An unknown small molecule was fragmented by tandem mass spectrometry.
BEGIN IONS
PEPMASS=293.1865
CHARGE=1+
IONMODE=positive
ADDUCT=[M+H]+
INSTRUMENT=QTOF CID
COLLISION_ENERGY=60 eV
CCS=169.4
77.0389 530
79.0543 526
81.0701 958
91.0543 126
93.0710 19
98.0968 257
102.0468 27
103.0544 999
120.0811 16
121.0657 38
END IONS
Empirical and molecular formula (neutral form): C16H24N2O3. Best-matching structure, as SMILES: COC1CCCCC1NC(=O)NC(CO)c1ccccc1.
